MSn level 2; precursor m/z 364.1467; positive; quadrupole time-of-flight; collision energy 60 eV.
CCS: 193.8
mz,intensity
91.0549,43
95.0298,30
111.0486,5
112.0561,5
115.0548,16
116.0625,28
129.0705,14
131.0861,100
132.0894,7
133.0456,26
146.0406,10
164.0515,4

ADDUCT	[M+H]+
FORMULA	C21H18FN3O2
FRAGMENTS	115.0548 C9H7+; 95.0298 C6H4F+
GROUPS	amide; benzene ring; aryl fluoride
NAME	1-(4-fluorophenyl)-N-(5-methyl-2,3-dihydro-1H-inden-1-yl)-6-oxo-1,6-dihydropyridazine-3-carboxamide
SMILES	Cc1ccc2c(c1)CCC2NC(=O)c1ccc(=O)n(-c2ccc(F)cc2)n1
